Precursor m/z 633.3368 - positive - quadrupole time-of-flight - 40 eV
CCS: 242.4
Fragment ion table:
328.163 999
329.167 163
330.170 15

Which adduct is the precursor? [2M+Na]+. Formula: C16H23N3O3.
